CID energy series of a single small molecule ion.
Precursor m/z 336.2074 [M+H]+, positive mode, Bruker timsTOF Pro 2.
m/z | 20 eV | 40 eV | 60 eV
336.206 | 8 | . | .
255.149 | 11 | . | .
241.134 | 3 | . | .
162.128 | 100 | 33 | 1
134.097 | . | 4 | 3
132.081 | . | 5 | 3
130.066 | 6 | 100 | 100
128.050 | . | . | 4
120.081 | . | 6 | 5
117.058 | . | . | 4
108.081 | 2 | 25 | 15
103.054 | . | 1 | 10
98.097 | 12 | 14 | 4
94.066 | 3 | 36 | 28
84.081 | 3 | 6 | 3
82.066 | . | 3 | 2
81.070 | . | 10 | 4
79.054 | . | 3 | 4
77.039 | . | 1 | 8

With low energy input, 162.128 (C11H16N+) is the prominent product ion; with high energy input, 130.066 (C9H8N+) is.
1. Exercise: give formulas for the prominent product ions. 255.149 C16H19N2O+; 162.128 C11H16N+; 130.066 C9H8N+; 108.081 C7H10N+; 98.097 C6H12N+; 94.066 C6H8N+
2. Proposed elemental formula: C21H25N3O
3. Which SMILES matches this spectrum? Cn1cccc1C1CCCCCN1C(=O)Cc1c[nH]c2ccccc12
4. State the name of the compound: 2-(1H-indol-3-yl)-1-[2-(1-methyl-1H-pyrrol-2-yl)azepan-1-yl]ethan-1-one
